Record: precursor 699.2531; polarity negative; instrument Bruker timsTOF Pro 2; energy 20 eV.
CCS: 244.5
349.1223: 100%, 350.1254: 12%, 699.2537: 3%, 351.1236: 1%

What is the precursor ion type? [2M-H]-
Proposed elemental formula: C17H22N2O4S
